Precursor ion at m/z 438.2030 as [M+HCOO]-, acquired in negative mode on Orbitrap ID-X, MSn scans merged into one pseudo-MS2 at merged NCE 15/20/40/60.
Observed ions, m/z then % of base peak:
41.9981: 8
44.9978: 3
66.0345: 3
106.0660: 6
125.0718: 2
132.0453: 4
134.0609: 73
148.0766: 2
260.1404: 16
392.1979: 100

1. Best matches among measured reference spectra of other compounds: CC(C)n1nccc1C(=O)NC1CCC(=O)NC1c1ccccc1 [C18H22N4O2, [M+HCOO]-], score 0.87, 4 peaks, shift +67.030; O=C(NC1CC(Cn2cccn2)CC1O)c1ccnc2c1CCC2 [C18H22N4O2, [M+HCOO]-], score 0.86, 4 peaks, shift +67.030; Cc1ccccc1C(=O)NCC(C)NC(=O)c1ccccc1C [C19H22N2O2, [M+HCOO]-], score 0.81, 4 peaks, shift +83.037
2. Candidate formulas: C23H27N3O3 (-1.1 ppm), C18H27F4N3O2 (+2.2 ppm), C23H30ClF2N (+3.3 ppm), C12H30ClF2N7O3 (-4.8 ppm), C16H32N3O6P (+4.9 ppm); 31 CHNOPSFCl formulas within 5 ppm
3. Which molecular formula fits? C23H27N3O3
4. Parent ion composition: C24H28N3O5-
5. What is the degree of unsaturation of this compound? 12
6. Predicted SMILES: O=c1cc(C(=O)NC2CCN(C(=O)CCc3ccccc3)CC2)cc(C2CC2)[nH]1
